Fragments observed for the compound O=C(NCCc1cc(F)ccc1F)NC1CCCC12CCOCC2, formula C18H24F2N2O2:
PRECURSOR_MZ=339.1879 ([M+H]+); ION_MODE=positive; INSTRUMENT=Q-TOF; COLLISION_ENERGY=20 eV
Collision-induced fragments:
mz,intensity,formula
158.0781,100,C8H10F2N+
339.1881,28,C18H25F2N2O2+
139.1124,18,C9H15O+
156.1387,18,C9H18NO+
141.0520,11,C8H7F2+
182.1182,10,C10H16NO2+
95.0866,6,C7H11+
201.0843,6,C9H11F2N2O+
121.1019,3,
CCS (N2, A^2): 173.5
